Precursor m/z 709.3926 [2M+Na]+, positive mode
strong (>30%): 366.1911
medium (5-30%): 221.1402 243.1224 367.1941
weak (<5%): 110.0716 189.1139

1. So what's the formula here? C18H25N5O2
2. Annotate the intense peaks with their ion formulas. 366.1911 C18H25N5NaO2+, 243.1224 C11H16N4NaO+, 221.1402 C11H17N4O+, 110.0716 C5H8N3+
3. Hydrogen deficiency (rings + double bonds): 9
4. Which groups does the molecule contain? methoxy; tertiary amine; pyrrolidine
5. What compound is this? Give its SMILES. COC1CC(c2nnc3n2CCC3)N(Cc2noc3c2CCCC3)C1
6. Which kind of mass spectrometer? Bruker timsTOF Pro 2
7. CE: stepped 20/40/60 eV
8. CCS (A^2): 267.1
